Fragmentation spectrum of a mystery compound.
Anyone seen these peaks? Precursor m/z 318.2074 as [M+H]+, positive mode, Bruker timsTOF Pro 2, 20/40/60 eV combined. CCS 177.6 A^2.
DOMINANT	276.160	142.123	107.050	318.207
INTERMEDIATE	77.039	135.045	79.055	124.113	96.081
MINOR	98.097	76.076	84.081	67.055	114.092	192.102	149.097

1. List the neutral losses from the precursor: C3H6 (propene) to 276.160
2. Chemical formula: C19H27NO3
3. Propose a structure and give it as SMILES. CC(C)Oc1ccccc1CC(=O)N1CCCOC2CCCC21
